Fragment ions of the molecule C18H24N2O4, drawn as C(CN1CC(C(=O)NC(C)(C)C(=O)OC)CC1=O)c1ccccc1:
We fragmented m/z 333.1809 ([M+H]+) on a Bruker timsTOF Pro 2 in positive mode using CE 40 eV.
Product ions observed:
77.038 3% (C6H5+)
79.054 4% (C6H7+)
103.055 4% (C8H7+)
105.070 100% (C8H9+)
117.070 4% (C9H9+)
118.086 4% (C5H12NO2+)
134.097 25% (C9H12N+)
140.071 3% (C7H10NO2+)
188.107 8% (C12H14NO+)
CCS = 176.8
